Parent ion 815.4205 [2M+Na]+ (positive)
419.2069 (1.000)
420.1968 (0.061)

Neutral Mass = 396.2161
Formula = C22H28N4O3
Precursor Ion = C44H56N8NaO6+
Instrument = Bruker timsTOF Pro 2
Collision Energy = 60 eV
